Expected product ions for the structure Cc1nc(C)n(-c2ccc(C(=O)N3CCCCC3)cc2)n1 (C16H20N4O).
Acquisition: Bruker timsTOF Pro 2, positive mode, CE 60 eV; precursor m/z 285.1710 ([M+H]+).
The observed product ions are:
mz,intensity
77.0395,10
92.0505,15
98.0720,14
104.0511,15
131.0614,40
172.0880,29
173.0955,100
